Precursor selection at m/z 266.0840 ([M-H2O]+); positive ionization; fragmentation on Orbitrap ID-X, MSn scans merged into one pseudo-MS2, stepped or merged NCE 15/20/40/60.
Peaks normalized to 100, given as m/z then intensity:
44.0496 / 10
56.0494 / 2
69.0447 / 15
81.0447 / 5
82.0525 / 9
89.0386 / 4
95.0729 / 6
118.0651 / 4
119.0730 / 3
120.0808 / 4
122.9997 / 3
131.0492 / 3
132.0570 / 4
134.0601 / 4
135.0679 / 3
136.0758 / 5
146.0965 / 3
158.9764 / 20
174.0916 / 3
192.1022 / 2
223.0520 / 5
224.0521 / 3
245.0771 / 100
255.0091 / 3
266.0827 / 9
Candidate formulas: C11H14ClFN6 (-0.5 ppm), C19H12N2O (+0.5 ppm), C12H22Cl2O3 (+1.8 ppm); 17 CHNOPSFCl formulas within 5 ppm. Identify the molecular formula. C19H12N2O. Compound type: Indoles and derivatives / Carbazoles. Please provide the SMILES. O=Cc1c2[nH]c3ccccc3c2cc2[nH]c3ccccc3c12. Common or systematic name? FICZ.
